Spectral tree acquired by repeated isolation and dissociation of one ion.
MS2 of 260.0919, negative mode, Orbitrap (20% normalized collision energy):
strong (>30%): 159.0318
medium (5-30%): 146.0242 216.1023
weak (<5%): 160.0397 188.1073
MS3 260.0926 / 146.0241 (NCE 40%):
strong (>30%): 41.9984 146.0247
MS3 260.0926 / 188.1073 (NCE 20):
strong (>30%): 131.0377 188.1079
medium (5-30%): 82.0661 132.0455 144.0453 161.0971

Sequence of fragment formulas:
C14H14NO4-, minus C6H10O2 gives C8H4NO2-
C14H14NO4-, minus C2O3 gives C12H14NO-
Adduct: [M-H]-
Formula: C14H15NO4
Smiles: CCCCC(C(=O)O)N1C(=O)c2ccccc2C1=O
Name: 2-(1,3-dioxo-1,3-dihydro-2H-isoindol-2-yl)hexanoic acid
